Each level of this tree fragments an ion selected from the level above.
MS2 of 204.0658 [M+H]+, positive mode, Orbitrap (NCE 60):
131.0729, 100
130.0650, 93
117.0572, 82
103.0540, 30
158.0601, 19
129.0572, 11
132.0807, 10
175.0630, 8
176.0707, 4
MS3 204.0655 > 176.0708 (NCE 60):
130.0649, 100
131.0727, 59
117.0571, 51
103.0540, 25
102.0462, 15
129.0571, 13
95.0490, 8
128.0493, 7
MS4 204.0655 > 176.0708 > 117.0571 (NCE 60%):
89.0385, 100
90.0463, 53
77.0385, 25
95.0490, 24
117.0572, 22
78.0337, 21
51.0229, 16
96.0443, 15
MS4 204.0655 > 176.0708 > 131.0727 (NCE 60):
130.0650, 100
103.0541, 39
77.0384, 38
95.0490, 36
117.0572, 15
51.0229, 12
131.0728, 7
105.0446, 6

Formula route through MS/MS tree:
C11H10NO3+ -(CO)-> C10H10NO2+ -(C2H3O2)-> C8H7N+
C11H10NO3+ -(CO)-> C10H10NO2+ -(CHO2)-> C9H9N+
formula: C11H9NO3
smiles: c1coc(-c2ccc(C(=O)O)c(C)n2)c1
